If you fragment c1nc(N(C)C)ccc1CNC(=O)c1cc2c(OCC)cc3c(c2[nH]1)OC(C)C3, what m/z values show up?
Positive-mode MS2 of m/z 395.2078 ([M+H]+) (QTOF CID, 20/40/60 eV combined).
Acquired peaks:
dominant (> 30 %): 135.093, 395.209
intermediate (5–30 %): 93.058, 94.066, 152.119
minor (≤ 5 %): 106.066, 107.074, 108.081, 123.093, 178.098, 187.063, 215.058, 216.103, 244.095
